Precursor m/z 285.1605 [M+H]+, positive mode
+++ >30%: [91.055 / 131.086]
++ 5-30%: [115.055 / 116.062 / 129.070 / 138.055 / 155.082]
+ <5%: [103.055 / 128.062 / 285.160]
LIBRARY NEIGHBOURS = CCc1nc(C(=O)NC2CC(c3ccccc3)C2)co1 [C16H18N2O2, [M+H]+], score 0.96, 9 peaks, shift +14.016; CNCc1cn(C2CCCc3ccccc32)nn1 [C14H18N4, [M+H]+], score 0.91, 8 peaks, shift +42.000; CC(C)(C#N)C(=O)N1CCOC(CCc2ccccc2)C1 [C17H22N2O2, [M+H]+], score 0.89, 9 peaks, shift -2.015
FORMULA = C17H20N2O2
DIAGNOSTIC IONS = 91.055 = benzyl/tropylium
SMILES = CC(C)c1ocnc1C(=O)NC1CC(c2ccccc2)C1
NAME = 5-(propan-2-yl)-N-[(1r,3r)-3-phenylcyclobutyl]-1,3-oxazole-4-carboxamide
INSTRUMENT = Bruker timsTOF Pro 2
COLLISION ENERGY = 20/40/60 eV combined
CCS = 241.5
